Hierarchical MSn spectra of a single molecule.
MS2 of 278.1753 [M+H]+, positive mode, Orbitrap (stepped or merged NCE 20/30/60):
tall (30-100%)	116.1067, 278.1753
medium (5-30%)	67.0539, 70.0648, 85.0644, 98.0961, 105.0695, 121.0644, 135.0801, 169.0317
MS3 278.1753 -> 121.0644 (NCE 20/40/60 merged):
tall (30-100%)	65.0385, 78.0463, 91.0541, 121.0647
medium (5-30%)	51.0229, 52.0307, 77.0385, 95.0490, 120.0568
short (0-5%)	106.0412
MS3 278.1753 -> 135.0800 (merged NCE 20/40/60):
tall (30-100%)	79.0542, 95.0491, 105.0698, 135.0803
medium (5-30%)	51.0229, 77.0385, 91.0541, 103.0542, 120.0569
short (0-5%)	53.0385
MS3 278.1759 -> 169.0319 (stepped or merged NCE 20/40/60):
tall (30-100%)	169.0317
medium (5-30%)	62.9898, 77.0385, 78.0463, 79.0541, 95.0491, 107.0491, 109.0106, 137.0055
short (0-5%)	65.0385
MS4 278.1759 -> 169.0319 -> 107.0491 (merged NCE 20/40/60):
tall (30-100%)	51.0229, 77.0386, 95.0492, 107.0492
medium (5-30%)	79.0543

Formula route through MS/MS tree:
C16H24NO3+ -(C8H15NO2)-> C8H9O+
C16H24NO3+ -(C7H13NO2)-> C9H11O+
What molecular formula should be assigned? C16H23NO3. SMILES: COc1cccc(CCC(=O)N(C)CC2CCCO2)c1.
